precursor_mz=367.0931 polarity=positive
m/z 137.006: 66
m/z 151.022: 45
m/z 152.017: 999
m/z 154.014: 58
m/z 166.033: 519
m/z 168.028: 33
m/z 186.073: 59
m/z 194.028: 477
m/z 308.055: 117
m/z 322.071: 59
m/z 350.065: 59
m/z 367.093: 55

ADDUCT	[M+H]+
FORMULA	C17H16F2N2O3S
SMILES	FC(F)Oc1cc(NC(=O)c2ccccc2SCC(N)=O)ccc1C
INSTRUMENT	Bruker timsTOF Pro 2
COLLISION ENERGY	20 eV
CCS	185.7
